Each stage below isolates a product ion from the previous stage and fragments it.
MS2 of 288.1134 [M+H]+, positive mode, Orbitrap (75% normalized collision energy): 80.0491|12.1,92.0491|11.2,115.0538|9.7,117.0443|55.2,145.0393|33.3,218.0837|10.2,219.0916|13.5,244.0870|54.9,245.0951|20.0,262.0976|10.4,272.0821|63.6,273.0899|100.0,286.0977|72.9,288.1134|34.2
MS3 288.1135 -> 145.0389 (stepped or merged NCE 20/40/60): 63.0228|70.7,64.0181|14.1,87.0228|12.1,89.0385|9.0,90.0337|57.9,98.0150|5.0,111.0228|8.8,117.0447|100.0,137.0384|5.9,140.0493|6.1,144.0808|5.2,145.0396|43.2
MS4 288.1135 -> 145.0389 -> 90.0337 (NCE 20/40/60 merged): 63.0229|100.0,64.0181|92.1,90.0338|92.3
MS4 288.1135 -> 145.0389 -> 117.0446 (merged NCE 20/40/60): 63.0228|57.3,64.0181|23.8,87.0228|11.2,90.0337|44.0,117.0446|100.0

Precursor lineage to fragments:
C18H14N3O+ -(C10H9N)-> C8H5N2O+ -(C2HNO)-> C6H4N+
C18H14N3O+ -(C10H9N)-> C8H5N2O+ -(CO)-> C7H5N2+
Formula: C18H13N3O
Name: Parvine
Smiles: O=c1c2cnccc2cc2n1CCc1c-2[nH]c2ccccc12
